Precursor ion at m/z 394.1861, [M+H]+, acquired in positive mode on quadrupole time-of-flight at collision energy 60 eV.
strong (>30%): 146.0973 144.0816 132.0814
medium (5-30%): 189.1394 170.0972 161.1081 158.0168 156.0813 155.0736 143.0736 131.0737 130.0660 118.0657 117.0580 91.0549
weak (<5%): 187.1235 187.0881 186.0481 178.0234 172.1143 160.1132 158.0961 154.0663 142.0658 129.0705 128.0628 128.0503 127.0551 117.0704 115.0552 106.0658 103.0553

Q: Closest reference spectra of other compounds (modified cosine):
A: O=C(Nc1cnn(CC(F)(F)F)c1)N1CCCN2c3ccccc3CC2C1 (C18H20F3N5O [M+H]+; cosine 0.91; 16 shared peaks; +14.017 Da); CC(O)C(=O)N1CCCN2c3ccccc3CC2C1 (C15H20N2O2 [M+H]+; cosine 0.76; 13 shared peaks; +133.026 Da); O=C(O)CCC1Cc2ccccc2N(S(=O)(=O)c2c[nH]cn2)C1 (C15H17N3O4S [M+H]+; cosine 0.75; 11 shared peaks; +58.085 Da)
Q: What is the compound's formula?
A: C19H22F3N5O
Q: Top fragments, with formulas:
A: 158.0168 C5H2F2N3O+, 156.0813 C11H10N+, 118.0657 C8H8N+
Q: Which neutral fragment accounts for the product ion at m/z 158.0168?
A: C14H21FN2
Q: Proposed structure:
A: CCn1ncc(NC(=O)N2CCCN3c4ccccc4CC3C2)c1C(F)(F)F
